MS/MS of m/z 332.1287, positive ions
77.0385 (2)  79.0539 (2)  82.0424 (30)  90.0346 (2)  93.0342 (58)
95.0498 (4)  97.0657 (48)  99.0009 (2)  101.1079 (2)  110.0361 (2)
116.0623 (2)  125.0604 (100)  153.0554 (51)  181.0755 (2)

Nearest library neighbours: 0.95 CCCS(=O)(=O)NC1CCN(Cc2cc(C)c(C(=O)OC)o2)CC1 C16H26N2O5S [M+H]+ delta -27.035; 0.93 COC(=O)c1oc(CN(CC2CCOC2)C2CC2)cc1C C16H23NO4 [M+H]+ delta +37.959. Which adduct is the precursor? [M+H]+. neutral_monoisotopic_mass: 331.1202. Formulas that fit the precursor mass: C16H20F3NOS (-1.0 ppm), C13H21N3O5S (+3.7 ppm), C19H14FN5 (-5.7 ppm), C9H23FN5O3PS (-8.8 ppm); 59 CHNOPSFCl formulas within 10 ppm. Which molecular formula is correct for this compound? C13H21N3O5S. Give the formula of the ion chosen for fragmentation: C13H22N3O5S+. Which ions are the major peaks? 153.0554 C8H9O3+, 125.0604 C7H9O2+, 97.0657 C6H9O+, 95.0498 C6H7O+, 93.0342 C6H5O+. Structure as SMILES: COC(=O)c1oc(CN2CCCN(S(N)(=O)=O)CC2)cc1C. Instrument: Bruker timsTOF Pro 2. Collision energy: 60 eV. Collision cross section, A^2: 246.6.
